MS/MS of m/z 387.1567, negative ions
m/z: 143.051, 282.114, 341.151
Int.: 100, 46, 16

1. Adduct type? [M+HCOO]-
2. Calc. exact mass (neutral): 342.1580
3. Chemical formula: C19H22N2O4
4. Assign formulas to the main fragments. 341.151 C19H21N2O4-; 282.114 C17H16NO3-; 143.051 C10H7O-
5. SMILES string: NC(=O)CC1(O)CCCN(C(=O)COc2ccc3ccccc3c2)C1
6. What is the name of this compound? 2-{3-hydroxy-1-[2-(naphthalen-2-yloxy)acetyl]piperidin-3-yl}acetamide
7. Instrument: Bruker timsTOF Pro 2
8. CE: 20/40/60 eV combined
9. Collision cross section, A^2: 192.4
